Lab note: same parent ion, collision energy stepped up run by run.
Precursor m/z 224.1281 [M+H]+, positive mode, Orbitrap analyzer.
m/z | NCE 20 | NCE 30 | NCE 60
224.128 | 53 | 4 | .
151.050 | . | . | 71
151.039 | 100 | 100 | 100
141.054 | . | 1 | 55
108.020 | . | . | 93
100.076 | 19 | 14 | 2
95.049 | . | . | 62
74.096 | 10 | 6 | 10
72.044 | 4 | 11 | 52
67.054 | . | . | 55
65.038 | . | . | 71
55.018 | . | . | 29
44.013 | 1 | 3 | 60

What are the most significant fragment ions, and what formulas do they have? 151.039 C8H7O3+, 108.020 C6H4O2+, 100.076 C5H10NO+, 95.049 C6H7O+, 72.044 C3H6NO+, 67.054 C5H7+, 65.038 C5H5+, 55.018 C3H3O+
Which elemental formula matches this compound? C12H17NO3
Structure, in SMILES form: Oc1ccc(C(=O)N(CC)CC)cc1OC
What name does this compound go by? Ethamivan
